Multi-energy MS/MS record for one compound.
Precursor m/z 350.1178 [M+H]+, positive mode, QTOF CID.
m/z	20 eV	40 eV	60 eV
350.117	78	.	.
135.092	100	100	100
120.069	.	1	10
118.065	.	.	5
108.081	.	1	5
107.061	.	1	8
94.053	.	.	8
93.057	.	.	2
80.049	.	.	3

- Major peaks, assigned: 135.092 C8H11N2+
- Molecular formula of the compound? C16H19N3O4S
- Top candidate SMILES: O=S(=O)(NCc1cn2c(n1)CCCC2)c1ccc2c(c1)OCCO2
